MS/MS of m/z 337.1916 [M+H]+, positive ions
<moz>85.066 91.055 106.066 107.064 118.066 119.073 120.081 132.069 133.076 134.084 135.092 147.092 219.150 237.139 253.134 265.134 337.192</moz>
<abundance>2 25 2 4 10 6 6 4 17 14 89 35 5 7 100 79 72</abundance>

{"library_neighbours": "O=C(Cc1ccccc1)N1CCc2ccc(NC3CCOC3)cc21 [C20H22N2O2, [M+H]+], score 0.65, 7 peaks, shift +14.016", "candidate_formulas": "C21H24N2O2 (+1.6 ppm), C16H24F4N2O (+5.5 ppm), C17H30ClFO3 (-7.2 ppm), C10H24N8O5 (-7.9 ppm); 31 CHNOPSFCl formulas within 10 ppm", "formula": "C21H24N2O2", "precursor_ion": "C21H25N2O2+", "fragments": "265.134 C17H17N2O+, 253.134 C16H17N2O+, 135.092 C8H11N2+", "smiles": "O=C(Cc1ccccc1)N1CCc2ccc(NC3CCOCC3)cc21", "name": "1-{6-[(oxan-4-yl)amino]-2,3-dihydro-1H-indol-1-yl}-2-phenylethan-1-one", "instrument": "Bruker timsTOF Pro 2", "collision_energy": "20/40/60 eV combined", "ccs": "190.2"}
